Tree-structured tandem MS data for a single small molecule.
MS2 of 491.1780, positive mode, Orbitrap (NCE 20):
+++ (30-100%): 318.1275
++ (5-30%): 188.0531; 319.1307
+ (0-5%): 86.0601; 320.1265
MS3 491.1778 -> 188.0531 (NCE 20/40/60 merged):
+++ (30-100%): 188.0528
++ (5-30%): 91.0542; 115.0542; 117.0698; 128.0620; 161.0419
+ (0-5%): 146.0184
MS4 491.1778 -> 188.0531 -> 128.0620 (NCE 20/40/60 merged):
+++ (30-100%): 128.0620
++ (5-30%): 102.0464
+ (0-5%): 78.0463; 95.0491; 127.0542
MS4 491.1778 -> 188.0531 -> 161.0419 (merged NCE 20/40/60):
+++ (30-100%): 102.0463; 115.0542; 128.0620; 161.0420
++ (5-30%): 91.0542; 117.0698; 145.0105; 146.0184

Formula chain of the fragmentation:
C23H31N4O4S2+ -(C12H21N3O4S)-> C11H10NS+ -(CHN)-> C10H9S+
adduct	[M+H]+
formula	C23H30N4O4S2
smiles	CC(=O)NC(C(=O)N1CC(O)CC1C(=O)NCc1ccc(-c2scnc2C)cc1)C(C)(C)S
